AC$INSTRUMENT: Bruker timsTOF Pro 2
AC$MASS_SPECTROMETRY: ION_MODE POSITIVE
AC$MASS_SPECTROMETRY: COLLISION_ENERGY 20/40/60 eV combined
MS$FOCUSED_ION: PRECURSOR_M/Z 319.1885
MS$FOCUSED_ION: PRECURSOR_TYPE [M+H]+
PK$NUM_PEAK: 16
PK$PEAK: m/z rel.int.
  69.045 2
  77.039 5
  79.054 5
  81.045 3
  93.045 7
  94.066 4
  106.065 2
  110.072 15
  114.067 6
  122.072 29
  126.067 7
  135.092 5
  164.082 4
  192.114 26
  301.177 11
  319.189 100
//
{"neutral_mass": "318.1804", "fragments": "301.177 C15H21N6O+; 192.114 C10H14N3O+; 126.067 C5H8N3O+; 122.072 C6H8N3+; 110.072 C5H8N3+", "neutral_losses": "H2O (water) to 301.177", "formula": "C15H22N6O2", "rdbe": "8", "smiles": "Cc1nccc(NCC2CC(c3nn(C)c(=O)n3C)CC2O)n1"}
